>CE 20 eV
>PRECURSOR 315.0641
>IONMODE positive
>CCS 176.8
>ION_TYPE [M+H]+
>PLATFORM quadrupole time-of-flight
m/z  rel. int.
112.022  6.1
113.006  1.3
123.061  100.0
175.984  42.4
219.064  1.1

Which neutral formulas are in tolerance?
C13H15FN2O2S2 (+2.9 ppm), C12H11F5O4 (-2.9 ppm), C9H13ClF2N4O4 (-8.0 ppm), C10H16F6S2 (-9.4 ppm); 80 CHNOPSFCl formulas within 10 ppm
Formula:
C13H15FN2O2S2
What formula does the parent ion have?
C13H16FN2O2S2+
Identify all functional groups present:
secondary amine; sulfonamide; benzene ring; thiophene; aryl fluoride
Can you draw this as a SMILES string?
Cc1cc(CNCc2ccc(S(N)(=O)=O)s2)ccc1F
Exam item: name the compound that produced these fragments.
5-({[(4-fluoro-3-methylphenyl)methyl]amino}methyl)thiophene-2-sulfonamide
